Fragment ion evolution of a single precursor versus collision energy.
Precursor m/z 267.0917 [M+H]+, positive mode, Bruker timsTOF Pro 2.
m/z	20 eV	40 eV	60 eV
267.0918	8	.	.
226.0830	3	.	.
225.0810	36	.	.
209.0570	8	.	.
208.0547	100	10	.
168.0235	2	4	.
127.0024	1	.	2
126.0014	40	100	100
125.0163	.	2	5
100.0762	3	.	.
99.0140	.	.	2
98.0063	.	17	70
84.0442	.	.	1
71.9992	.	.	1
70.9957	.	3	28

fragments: 225.0810 C9H13N4OS+; 208.0547 C9H10N3OS+; 98.0063 C4H4NS+
formula: C11H14N4O2S
smiles: CC(=O)NC(C)(C)c1noc(-c2scnc2C)n1
